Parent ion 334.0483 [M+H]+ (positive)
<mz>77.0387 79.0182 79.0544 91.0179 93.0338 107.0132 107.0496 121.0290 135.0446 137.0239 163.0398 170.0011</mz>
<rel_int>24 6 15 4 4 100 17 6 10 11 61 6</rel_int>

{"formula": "C16H12ClNO5", "fragments": "163.0398 C9H7O3+; 107.0132 C6H3O2+; 77.0387 C6H5+", "diagnostic_ions": "77.0387 = phenyl", "smiles": "O=C(Nc1cc2c(cc1Cl)OCO2)c1cccc2c1OCCO2", "instrument": "Bruker timsTOF Pro 2", "collision_energy": "60 eV", "ccs": "170.2"}
